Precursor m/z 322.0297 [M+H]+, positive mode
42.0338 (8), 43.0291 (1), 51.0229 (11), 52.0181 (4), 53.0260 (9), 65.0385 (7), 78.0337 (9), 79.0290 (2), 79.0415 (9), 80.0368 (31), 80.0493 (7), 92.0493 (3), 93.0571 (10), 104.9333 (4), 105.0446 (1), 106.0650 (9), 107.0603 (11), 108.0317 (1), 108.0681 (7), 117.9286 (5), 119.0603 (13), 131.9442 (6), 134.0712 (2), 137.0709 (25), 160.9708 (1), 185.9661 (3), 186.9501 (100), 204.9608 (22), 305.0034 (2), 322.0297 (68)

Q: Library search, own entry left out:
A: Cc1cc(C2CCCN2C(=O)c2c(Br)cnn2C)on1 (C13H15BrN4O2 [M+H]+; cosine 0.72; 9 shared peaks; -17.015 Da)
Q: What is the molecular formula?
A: C12H12BrN5O
Q: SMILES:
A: CC(=NNC(=O)c1nn(C)cc1Br)c1ccncc1
Q: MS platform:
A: Orbitrap ID-X, MSn scans merged into one pseudo-MS2
Q: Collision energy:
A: stepped or merged NCE 20/30/40/60
